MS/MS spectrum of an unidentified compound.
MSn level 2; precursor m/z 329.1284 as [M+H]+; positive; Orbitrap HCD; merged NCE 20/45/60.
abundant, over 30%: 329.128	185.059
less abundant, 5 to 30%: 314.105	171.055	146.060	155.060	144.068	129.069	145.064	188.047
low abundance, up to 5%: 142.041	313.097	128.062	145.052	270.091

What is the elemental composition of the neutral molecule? C21H16N2O2. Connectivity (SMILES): COc1cc2ccccc2cc1C(=O)Nc1cccc2ncccc12. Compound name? 3-methoxy-N-(5-quinolinyl)-2-naphthamide.
